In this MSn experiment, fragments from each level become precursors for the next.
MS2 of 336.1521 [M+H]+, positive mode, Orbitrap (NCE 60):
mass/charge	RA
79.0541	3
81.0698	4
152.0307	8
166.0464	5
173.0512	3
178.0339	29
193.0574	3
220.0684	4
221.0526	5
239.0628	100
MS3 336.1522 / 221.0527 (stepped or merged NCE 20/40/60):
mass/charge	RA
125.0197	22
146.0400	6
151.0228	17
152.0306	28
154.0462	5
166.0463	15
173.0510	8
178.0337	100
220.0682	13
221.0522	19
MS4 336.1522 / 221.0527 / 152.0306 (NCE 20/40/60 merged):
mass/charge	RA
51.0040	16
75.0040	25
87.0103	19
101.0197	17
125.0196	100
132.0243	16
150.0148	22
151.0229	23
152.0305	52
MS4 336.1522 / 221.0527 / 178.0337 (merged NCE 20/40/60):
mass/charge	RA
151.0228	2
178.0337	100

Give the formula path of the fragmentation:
C17H20F2N3O2+, minus C6H13NO gives C11H7F2N2O+, minus C2H3O gives C9H4F2N2+
{"formula": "C17H19F2N3O2", "smiles": "Cc1cc(C(=O)NCC2CCCOC2)nn1-c1ccc(F)cc1F"}
